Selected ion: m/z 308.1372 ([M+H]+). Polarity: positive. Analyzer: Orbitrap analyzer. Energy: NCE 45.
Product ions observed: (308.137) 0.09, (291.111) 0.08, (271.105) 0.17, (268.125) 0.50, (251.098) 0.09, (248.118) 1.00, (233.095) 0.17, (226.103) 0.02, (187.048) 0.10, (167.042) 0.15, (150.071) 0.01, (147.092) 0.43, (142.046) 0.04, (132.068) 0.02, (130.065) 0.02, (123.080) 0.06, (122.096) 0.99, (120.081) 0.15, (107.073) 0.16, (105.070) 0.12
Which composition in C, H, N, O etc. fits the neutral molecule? C16H16F3N3. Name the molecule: 1A-116. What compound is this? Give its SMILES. NC(=Nc1ccccc1C(F)(F)F)Nc1cc(C)cc(C)c1.
